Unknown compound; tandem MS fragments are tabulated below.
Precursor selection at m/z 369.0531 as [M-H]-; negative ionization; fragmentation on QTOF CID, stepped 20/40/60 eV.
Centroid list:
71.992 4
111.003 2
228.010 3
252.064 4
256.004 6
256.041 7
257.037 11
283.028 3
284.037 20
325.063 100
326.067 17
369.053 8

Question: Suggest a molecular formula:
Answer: C16H13F3N2O3S
Question: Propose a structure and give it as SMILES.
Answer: O=C(O)c1csc(CNC(=O)C2(c3cccc(C(F)(F)F)c3)CC2)n1
Question: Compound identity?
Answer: 2-[({1-[3-(trifluoromethyl)phenyl]cyclopropyl}formamido)methyl]-1,3-thiazole-4-carboxylic acid
